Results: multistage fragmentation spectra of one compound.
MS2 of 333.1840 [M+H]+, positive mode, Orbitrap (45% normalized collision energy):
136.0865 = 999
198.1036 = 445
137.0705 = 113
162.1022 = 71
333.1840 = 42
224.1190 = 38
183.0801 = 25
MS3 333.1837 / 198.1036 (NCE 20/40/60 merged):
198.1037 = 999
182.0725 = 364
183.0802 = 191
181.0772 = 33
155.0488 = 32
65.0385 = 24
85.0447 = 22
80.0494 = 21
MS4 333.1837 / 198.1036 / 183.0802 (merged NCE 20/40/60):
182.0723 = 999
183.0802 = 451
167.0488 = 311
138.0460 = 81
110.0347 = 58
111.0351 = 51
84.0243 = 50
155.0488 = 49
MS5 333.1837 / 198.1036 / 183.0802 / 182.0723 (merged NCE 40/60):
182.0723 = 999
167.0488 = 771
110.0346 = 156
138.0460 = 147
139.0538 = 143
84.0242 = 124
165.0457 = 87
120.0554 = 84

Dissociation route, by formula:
C16H22FN6O+, minus C7H9N3 gives C9H13FN3O+, minus CH3 gives C8H10FN3O+, minus H gives C8H9FN3O+
Question: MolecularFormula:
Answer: C16H21FN6O
Question: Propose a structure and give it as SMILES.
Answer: Cc1ccnc(N2CCN(c3nc(C(C)C)c(F)c(=O)[nH]3)CC2)n1
Question: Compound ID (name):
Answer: 5-fluoro-2-[4-(4-methylpyrimidin-2-yl)piperazin-1-yl]-6-(propan-2-yl)-3,4-dihydropyrimidin-4-one
